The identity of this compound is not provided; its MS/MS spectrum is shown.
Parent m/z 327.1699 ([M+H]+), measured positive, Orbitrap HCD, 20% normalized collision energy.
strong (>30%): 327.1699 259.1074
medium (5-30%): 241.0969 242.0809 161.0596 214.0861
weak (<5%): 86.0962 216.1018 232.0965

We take [M+H]+, so the intact neutral weighs 327.1699 - 1.0073 = 326.1626 Da.
5 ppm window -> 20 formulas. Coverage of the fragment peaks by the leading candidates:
C9H20F2N8O3 -0.1 ppm, 100%
C19H22N2O3 -1.3 ppm, 100%
C10H24FN6O3P -1.6 ppm, 93%
Tie-break: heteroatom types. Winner C19H22N2O3 (-1.3 ppm, RDBE 10); runner-up C9H20F2N8O3 needs more element kinds.
Sub-formulas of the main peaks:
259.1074 C14H15N2O3+, loss of C5H8
242.0809 C14H12NO3+, loss of C5H11N
241.0969 C14H13N2O2+, loss of C5H10O
216.1018 C13H14NO2+, loss of C6H9NO
214.0861 C13H12NO2+, loss of C6H11NO
86.0962 C5H12N+, loss of C14H11NO3
Our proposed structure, CC1Cc2cc(-c3cc(CC(=O)NC4CCCC4)no3)ccc2O1, matches the formula C19H22N2O3.
